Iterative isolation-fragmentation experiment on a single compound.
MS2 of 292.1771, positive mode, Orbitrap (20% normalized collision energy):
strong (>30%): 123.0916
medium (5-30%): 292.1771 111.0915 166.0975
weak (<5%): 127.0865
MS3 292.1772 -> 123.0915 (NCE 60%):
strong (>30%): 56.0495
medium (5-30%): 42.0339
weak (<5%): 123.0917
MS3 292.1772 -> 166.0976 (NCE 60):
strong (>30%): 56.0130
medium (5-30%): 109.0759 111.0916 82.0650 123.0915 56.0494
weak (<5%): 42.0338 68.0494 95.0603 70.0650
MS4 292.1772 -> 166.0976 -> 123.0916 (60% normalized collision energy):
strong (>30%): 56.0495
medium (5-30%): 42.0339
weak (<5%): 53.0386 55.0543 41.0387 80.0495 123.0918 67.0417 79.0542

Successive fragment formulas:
C14H22N5O2+ -(C7H11N3O2)-> C7H11N2+
C14H22N5O2+ -(C6H10N2O)-> C8H12N3O+ -(CHNO)-> C7H11N2+
ADDUCT: [M+H]+
FORMULA: C14H21N5O2
SMILES: o1nc(C)c(NC(=O)NCc2c(C)nn(C)c2C)c1CC
